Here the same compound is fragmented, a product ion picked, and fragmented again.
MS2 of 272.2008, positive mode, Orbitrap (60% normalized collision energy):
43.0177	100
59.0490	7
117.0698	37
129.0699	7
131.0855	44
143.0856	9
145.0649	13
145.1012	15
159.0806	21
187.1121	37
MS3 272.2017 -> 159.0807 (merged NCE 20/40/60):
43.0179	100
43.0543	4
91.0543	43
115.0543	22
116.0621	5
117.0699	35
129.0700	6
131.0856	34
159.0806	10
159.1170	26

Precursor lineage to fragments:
C18H26NO+ -(C7H15N)-> C11H11O+
{"adduct": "[M+H]+", "formula": "C18H25NO", "class": "Benzenoids > Tetralins", "smiles": "CC1(CCN2CCCCC2)C(=O)CCc2ccccc21", "name": "Nepinalone"}
